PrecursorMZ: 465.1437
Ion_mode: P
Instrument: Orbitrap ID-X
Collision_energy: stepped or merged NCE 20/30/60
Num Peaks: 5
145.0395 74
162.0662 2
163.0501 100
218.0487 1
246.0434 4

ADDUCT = [M+H]+
FORMULA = C23H21ClN6O3
FRAGMENTS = 246.0434 C12H9ClN3O+, 163.0501 C8H7N2O2+, 145.0395 C8H5N2O+
GROUPS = amide, methoxy, pyridine, imidazole, pyrimidine, aryl chloride
SMILES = COCCOc1nc(-c2ccc(Cl)nc2)nc2c1CN(C(=O)c1ncn3ccccc13)CC2
NAME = THPP-1
